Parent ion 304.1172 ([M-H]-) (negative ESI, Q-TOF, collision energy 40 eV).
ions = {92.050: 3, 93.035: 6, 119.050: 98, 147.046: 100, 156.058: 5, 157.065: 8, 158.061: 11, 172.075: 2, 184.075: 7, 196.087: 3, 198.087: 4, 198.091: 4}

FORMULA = C16H19NO5
SMILES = COCC1COCCN1Cc1c(C(=O)O)oc2ccccc12
